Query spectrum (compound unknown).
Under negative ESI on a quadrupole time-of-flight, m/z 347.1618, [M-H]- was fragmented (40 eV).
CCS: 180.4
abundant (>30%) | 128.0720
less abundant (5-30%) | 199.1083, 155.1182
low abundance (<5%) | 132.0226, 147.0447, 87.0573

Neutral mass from [M-H]-: 347.1618 + 1.0073 = 348.1691 Da.
How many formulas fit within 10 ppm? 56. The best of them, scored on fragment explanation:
C11H24N8O3S -0.4 ppm, 100%
C18H24N2O5 +1.6 ppm, 100%
C13H25ClN6O3 +4.0 ppm, 100%
C12H25N6O4P +4.6 ppm, 100%
C16H21FN6O2 -5.5 ppm, 100%
Parsimony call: C18H24N2O5 (+1.6 ppm, RDBE 8) beats C11H24N8O3S, which covers the fragments equally but needs more heteroatom kinds.
Explaining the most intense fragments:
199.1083 C9H15N2O3-, loss of C9H8O2
155.1182 C8H15N2O-, loss of C10H8O4
128.0720 C6H10NO2-, loss of C12H13NO3
Substructure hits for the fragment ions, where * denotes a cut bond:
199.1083 *N(C)CC(=O)N1CCC(C(=O)O)CC1
155.1182 *C1CCN(C(=O)CN(*)C)CC1
128.0720 *N1CCC(C(=O)O)CC1
We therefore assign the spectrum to c1ccc(OC)c(CC(=O)N(C)CC(=O)N2CCC(C(=O)O)CC2)c1, a compound of formula C18H24N2O5.
